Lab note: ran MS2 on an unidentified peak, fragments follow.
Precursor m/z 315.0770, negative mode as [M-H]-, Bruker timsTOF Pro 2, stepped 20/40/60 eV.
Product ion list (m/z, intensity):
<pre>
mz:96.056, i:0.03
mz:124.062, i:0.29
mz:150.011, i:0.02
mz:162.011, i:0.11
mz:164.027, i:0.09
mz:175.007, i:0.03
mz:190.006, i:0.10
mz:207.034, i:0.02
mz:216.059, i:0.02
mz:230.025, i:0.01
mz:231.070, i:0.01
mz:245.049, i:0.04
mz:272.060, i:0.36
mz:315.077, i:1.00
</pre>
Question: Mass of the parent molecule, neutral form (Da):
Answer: 316.0839
Question: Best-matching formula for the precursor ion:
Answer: C14H12ClN6O-
Question: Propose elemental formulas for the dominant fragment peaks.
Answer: 190.006 C10H5ClNO-, 162.011 C9H5ClN-, 124.062 C4H6N5-
Question: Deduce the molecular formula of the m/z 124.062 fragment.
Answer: C4H6N5-
Question: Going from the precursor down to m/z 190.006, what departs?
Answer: C4H7N5
Question: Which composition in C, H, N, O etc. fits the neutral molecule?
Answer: C14H13ClN6O
Question: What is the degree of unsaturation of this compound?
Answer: 11
Question: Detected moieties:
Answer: amide; benzene ring; indole; aryl chloride
Question: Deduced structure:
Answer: O=C(Cc1c[nH]c2cc(Cl)ccc12)NC1(c2nnn[nH]2)CC1
